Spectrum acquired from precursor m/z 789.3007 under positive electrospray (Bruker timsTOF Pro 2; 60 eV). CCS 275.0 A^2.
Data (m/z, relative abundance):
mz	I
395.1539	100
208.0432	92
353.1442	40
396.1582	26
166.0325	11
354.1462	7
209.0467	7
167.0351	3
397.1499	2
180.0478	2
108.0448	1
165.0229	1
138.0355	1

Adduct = [2M+H]+
Formula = C21H22N4O2S
Fragments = 395.1539 C21H23N4O2S+, 353.1442 C19H21N4OS+, 166.0325 C8H8NOS+
Smiles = CSc1cc(C(=O)Nc2cc(-c3ccccc3C)nn2C)ccc1NC(C)=O
